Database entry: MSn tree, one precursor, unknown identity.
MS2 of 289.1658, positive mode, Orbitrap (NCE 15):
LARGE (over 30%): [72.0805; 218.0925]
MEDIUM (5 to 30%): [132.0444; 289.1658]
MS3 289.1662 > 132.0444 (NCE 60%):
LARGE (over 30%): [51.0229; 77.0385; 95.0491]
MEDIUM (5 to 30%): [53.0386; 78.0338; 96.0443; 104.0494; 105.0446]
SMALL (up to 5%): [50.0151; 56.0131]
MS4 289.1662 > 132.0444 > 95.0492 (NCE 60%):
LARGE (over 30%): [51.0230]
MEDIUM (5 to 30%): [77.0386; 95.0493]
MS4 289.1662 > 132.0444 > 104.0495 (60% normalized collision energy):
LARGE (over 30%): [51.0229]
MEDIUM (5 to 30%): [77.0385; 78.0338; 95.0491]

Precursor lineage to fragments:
C15H21N4O2+ -(C7H15N3O)-> C8H6NO+ -(CO)-> C7H6N+
Determine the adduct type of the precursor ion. [M+H]+
Formula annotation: C15H20N4O2
Structure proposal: O=C1NCCN1Cc1ccccc1NC(=O)N1CCCC1
